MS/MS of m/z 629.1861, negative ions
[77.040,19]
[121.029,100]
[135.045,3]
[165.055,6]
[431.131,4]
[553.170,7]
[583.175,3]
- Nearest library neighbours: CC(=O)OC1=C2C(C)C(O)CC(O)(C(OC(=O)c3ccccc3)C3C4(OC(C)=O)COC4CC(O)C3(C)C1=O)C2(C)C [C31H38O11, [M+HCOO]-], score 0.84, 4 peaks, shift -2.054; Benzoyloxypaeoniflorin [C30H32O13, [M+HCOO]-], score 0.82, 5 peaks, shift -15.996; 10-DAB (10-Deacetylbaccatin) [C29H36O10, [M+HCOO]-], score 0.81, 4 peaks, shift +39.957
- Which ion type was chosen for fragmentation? [M+HCOO]-
- Chemical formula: C30H32O12
- Formula, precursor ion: C31H33O14-
- Give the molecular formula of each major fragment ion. 553.170 C29H29O11-, 165.055 C9H9O3-, 121.029 C7H5O2-, 77.040 C6H5-
- Hydrogen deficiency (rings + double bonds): 15
- Class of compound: Lipids and lipid-like molecules > Prenol lipids > Terpene glycosides
- Natural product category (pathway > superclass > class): Terpenoids; Monoterpenoids; Pinane monoterpenoids
- Canonical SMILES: c1cccc(C(=O)OCC23C4OC5(O)CC(C)(O4)C2(OC2OC(COC(=O)c4ccccc4)C(O)C(O)C2O)CC53)c1
- So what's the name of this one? Benzoylpaeoniflorin
- Source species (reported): Paeonia lactiflora, Paeonia emodi, Paeonia rockii, Paeonia peregrina, among others
- Which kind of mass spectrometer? Orbitrap ID-X, MSn scans merged into one pseudo-MS2
- Which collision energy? stepped or merged NCE 15/20/40/60
